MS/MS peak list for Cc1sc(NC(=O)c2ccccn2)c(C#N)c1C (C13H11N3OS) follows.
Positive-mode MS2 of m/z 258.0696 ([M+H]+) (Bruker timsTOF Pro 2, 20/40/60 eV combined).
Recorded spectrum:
tall [30-100%]	78.035 [C5H4N+] / 106.029 [C6H4NO+]
medium [5-30%]	240.060 [C13H10N3S+] / 258.070 [C13H12N3OS+]
CCS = 160.8
